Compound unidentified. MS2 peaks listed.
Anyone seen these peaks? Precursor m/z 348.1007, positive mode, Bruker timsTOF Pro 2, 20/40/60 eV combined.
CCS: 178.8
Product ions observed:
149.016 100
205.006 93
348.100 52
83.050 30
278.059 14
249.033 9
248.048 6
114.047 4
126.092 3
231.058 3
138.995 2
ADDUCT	[M+H]+
NEUTRAL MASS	347.0924
PRECURSOR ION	C18H19ClNO4+
FRAGMENTS	278.059 C14H13ClNO3+; 249.033 C13H10ClO3+; 248.048 C13H11ClNO2+; 205.006 C11H6ClO2+; 149.016 C9H6Cl+; 114.047 C9H6+; 83.050 C5H7O+
FORMULA	C18H18ClNO4
SMILES	O=C(c1ccc(-c2ccccc2Cl)o1)N1CCOC2(CCOC2)C1
